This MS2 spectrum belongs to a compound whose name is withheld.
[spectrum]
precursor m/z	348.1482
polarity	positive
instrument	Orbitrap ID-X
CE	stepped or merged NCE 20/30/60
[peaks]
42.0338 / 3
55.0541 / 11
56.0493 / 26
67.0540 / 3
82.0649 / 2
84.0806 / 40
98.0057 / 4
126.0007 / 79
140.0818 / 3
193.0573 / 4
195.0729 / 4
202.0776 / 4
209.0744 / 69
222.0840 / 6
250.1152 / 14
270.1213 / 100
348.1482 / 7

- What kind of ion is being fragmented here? [M+H]+
- What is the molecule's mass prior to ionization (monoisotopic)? 347.1416
- Give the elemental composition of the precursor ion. C16H22N5O2S+
- Major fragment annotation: 193.0573 C10H11NOS+; 56.0493 C3H6N+; 55.0541 C4H7+
- What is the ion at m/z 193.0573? C10H11NOS+
- The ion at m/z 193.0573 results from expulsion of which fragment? C6H11N4O
- Neutral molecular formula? C16H21N5O2S
- How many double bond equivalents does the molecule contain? 9
- Functional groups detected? amide, aniline nitrogen, piperidine, thiazole
- Annotated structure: Cc1ncsc1C(=O)N1CCCC(Oc2nccnc2N(C)C)C1
